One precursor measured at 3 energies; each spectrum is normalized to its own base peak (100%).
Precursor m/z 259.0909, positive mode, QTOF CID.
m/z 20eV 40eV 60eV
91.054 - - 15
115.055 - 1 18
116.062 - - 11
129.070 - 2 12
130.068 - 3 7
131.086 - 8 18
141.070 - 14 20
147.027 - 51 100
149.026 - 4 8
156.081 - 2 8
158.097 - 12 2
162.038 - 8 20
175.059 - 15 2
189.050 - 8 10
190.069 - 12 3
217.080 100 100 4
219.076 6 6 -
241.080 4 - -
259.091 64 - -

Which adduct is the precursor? [M+H]+. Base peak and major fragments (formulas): 217.080 C12H13N2S+, 116.062 C9H8+, 115.055 C9H7+, 91.054 C7H7+. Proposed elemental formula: C14H14N2OS. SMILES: CC(=O)Nc1nc(-c2ccc3c(c2)CCC3)cs1.
